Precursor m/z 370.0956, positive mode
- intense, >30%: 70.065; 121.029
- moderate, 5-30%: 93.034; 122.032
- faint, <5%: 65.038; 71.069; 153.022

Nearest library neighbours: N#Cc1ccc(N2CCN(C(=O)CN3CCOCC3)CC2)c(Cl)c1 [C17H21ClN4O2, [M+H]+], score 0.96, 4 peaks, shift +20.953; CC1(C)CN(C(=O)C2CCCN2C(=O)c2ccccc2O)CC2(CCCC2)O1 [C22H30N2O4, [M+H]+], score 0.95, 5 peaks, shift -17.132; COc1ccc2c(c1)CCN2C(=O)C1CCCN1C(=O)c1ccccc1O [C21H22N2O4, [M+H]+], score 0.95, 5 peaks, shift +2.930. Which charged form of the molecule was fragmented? [M+H]+. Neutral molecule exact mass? 369.0880. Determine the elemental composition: C19H16ClN3O3. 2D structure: O=C(c1ccccc1O)N1CCCC1c1nc(-c2cccc(Cl)c2)no1. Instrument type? Bruker timsTOF Pro 2. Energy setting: 40 eV. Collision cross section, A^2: 186.6.
